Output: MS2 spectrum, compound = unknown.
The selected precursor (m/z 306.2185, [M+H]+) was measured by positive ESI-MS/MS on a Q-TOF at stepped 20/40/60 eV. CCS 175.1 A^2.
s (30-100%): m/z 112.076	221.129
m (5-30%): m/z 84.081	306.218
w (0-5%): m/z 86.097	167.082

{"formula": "C17H27N3O2", "smiles": "N(CC(c1ccco1)N1CCCCC1)C(=O)N(C)C1CCC1"}
